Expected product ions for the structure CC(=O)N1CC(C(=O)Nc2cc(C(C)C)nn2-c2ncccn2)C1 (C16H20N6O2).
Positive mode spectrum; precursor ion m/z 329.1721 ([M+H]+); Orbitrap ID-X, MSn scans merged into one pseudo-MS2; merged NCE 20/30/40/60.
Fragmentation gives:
204.1243:100[C10H14N5+] 162.1025:59[C9H12N3+] 162.0773:55[C7H8N5+] 216.1244:42[C11H14N5+] 270.1349:39[C14H16N5O+] 258.1349:39[C13H16N5O+] 146.0711:26[C8H8N3+] 97.0395:18[C4H5N2O+] 228.0880:17[C11H10N5O+] 188.0929:15[C9H10N5+] 174.0774:13[C8H8N5+] 145.0507:12[C7H5N4+]
